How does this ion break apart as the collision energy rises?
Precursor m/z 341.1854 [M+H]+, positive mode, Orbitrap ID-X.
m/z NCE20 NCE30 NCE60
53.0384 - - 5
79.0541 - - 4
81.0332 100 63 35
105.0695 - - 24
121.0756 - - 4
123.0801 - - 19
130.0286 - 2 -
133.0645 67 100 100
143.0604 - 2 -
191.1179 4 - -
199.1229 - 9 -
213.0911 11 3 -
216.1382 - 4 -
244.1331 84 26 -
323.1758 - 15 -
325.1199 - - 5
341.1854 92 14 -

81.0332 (C5H5O+) dominates at low energy and 133.0645 (C9H9O+) at high energy.
- Which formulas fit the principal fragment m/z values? 323.1758 C20H23N2O2+; 244.1331 C15H18NO2+; 213.0911 C14H13O2+; 133.0645 C9H9O+; 105.0695 C8H9+; 81.0332 C5H5O+
- Neutral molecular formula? C20H24N2O3
- Title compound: 1-(3,5-DIMETHYLBENZOYL)-N-[(FURAN-2-YL)METHYL]PIPERIDINE-3-CARBOXAMIDE
- Putative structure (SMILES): Cc1cc(C)cc(C(=O)N2CCCC(C(=O)NCc3ccco3)C2)c1
